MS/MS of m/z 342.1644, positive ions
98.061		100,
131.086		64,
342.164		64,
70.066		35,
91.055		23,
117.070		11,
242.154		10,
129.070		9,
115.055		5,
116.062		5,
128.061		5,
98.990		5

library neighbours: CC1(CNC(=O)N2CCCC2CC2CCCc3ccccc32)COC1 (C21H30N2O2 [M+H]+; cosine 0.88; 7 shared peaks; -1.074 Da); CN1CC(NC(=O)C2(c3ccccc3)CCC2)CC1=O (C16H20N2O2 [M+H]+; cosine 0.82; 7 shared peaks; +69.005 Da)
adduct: [M+H]+
formula: C19H23N3OS
smiles: Cc1nnsc1C(=O)N1CCCC1CC1CCCc2ccccc21
instrument: Bruker timsTOF Pro 2
collision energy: stepped 20/40/60 eV
ccs: 177.1
